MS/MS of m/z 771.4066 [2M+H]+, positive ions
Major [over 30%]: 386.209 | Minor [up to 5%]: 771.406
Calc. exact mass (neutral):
385.2002
Determine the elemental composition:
C21H27N3O4
What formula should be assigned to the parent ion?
C42H55N6O8+
Fragmentation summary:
386.209 C21H28N3O4+
MS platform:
Bruker timsTOF Pro 2
Collision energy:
20 eV
CCS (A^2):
278.1
